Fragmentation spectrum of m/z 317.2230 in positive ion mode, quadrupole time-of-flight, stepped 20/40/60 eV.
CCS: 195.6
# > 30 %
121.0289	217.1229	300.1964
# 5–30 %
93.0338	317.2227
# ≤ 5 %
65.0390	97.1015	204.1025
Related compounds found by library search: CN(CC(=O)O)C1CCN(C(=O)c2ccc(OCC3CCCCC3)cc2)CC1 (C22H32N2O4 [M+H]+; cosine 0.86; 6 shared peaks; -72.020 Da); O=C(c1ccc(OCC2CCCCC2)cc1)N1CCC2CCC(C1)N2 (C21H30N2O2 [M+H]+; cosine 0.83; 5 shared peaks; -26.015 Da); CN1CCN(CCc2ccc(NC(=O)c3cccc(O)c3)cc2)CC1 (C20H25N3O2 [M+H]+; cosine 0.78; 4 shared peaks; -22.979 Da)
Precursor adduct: [M+H]+
What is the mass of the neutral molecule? 316.2151
Candidate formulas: C12H28N8S (-0.1 ppm), C19H28N2O2 (+2.0 ppm), C12H25FN8O (+6.9 ppm); 12 CHNOPSFCl formulas within 10 ppm
Molecular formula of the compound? C19H28N2O2
Which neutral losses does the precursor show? H3N (ammonia) to 300.1964
Best-matching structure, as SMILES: NC(CNC(=O)c1ccc(OCC2CCCCC2)cc1)C1CC1
